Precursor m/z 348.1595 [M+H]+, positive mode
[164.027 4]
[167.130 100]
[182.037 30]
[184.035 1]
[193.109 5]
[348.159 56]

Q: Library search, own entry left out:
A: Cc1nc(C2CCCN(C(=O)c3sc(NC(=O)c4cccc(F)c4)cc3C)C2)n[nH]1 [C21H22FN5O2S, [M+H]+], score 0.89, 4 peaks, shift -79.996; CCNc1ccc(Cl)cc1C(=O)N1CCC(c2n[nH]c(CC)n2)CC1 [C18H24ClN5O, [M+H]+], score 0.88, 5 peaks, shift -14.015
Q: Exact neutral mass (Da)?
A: 347.1513
Q: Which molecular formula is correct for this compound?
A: C17H22ClN5O
Q: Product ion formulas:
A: 193.109 C9H13N4O+, 182.037 C9H9ClNO+, 167.130 C8H15N4+
Q: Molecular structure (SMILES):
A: CCNc1ccc(Cl)cc1C(=O)N1CCC(c2nncn2C)CC1
Q: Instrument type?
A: Bruker timsTOF Pro 2
Q: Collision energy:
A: 20 eV
Q: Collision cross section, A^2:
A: 177.1
